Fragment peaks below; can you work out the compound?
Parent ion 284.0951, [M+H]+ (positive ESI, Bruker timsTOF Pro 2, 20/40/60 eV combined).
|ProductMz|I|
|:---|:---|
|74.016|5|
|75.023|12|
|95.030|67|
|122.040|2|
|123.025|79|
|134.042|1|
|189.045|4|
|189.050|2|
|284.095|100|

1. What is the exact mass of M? 283.0869
2. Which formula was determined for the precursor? C14H11FN5O+
3. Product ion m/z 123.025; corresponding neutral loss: C7H7N5
4. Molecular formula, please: C14H10FN5O
5. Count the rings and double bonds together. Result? 12
6. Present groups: amide; benzene ring; pyrazole; pyrimidine; aryl fluoride
7. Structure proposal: O=C(Nc1cnn(-c2ncccn2)c1)c1ccc(F)cc1
